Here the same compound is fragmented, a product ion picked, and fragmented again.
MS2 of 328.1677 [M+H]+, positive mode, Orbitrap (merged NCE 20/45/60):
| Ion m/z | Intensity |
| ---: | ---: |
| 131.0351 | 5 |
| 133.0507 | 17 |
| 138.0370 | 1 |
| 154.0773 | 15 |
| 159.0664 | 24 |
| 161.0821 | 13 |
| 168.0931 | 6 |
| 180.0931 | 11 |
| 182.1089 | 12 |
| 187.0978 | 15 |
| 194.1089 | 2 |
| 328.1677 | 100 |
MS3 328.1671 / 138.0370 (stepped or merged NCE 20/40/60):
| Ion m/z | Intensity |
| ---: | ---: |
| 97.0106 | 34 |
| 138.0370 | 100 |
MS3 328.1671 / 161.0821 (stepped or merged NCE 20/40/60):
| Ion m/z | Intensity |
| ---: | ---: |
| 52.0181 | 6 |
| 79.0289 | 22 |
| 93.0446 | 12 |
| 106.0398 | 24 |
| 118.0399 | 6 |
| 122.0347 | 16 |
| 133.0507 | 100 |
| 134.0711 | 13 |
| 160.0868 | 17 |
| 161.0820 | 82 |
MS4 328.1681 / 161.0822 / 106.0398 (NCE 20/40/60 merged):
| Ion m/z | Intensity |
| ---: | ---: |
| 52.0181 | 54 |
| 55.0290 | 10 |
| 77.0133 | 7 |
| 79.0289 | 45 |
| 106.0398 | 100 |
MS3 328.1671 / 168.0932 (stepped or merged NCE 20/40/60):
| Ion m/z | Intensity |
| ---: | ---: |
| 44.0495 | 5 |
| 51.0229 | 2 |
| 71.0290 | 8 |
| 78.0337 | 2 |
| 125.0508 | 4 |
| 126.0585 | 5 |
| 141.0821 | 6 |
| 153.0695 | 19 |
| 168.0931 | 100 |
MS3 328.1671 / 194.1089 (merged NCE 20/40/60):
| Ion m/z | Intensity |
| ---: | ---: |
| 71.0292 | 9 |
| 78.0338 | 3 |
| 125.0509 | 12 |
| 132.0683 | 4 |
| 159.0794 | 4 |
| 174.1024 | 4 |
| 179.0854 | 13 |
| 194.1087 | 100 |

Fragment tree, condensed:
C16H19FN7+, minus C8H10FN3 gives C8H9N4+, minus C3H5N gives C5H4N3+
C16H19FN7+, minus C8H8N4 gives C8H11FN3+
C16H19FN7+, minus C6H6N4 gives C10H13FN3+
Formula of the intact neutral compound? C16H18FN7
Canonical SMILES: Fc1c(CC)ncnc1N1CCCN(c2nccc(C#N)n2)CC1
What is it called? 2-[4-(6-ethyl-5-fluoropyrimidin-4-yl)-1,4-diazepan-1-yl]pyrimidine-4-carbonitrile
